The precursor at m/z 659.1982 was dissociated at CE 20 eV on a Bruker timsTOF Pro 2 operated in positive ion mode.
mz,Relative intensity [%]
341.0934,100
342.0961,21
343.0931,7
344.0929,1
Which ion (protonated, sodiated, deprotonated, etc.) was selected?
[2M+Na]+
Neutral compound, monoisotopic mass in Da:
318.1038
Composition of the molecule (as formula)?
C16H18N2O3S
Molecular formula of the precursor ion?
C32H36N4NaO6S2+
Total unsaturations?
9
